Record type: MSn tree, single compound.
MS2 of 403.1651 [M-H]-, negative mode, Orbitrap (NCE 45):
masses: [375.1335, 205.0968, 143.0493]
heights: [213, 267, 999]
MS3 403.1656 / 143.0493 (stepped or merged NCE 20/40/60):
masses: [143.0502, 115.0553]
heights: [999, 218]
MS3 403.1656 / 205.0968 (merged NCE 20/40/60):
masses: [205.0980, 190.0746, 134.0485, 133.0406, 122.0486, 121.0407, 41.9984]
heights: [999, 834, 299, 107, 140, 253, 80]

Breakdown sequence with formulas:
C24H23N2O4-, minus C14H16N2O3 gives C10H7O-
C24H23N2O4-, minus C13H10O2 gives C11H13N2O2-
Question: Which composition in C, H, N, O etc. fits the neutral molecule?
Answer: C24H24N2O4
Question: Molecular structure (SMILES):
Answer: CCOc1ccc2ccccc2c1C(=O)Nc1ccc(N2CCCC2=O)c(OC)c1
